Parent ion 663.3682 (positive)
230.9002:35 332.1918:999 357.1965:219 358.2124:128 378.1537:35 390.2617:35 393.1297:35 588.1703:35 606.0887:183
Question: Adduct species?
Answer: [2M+H]+
Question: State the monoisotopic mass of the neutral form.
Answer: 331.1808
Question: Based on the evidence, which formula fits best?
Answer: C17H22FN5O
Question: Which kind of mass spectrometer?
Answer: Bruker timsTOF Pro 2
Question: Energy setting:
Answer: 20 eV
Question: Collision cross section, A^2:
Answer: 242.1
